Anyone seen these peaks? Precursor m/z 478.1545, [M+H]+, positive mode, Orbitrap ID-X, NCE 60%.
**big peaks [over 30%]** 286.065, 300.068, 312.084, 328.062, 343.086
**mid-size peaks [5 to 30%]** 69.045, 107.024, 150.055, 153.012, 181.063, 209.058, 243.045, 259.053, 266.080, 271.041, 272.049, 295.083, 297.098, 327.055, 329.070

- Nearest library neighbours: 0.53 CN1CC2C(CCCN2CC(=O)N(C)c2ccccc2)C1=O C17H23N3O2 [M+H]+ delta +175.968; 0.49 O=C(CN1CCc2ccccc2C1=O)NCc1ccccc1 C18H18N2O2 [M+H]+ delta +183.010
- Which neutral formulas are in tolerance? C24H23N5O4S (+0.3 ppm), C18H30F3NO6S2 (+1.2 ppm), C15H23N7O11 (+3.5 ppm); 161 CHNOPSFCl formulas within 5 ppm
- Formula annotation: C24H23N5O4S
- Peak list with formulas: 343.086 C16H15N4O3S+, 329.070 C15H13N4O3S+, 327.055 C15H11N4O3S+, 297.098 C15H13N4O3+, 295.083 C15H11N4O3+
- Functional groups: amide; methoxy; thioether; benzene ring; pyrimidine
- SMILES: c1(SCC(=O)Nc2ccccc2C)nc(-c2ccccc2OC)nc2c1c(=O)n(C)c(=O)n2C
